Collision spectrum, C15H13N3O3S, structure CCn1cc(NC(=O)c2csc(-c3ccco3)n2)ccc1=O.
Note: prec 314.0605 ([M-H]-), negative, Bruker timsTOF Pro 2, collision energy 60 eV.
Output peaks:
79.0181 = 8
80.9801 = 20
90.0354 = 2
94.9958 = 14
107.0249 = 18
108.0315 = 17
110.9902 = 4
116.0131 = 2
118.0291 = 3
119.0258 = 3
120.9988 = 28
132.0319 = 34
133.0411 = 10
135.0189 = 100
145.0398 = 2
148.9913 = 4
150.0024 = 19
157.0256 = 2
158.0345 = 2
185.0174 = 3
Ion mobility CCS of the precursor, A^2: 180.8
